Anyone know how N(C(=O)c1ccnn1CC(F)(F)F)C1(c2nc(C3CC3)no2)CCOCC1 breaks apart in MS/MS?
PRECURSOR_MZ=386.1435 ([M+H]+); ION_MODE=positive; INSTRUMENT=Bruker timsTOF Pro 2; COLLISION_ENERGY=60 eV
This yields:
peak 82.066 I=4; peak 99.036 I=4; peak 127.031 I=53; peak 129.026 I=4; peak 131.042 I=5; peak 151.049 I=4; peak 157.022 I=100; peak 177.028 I=89
Collision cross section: 180.7
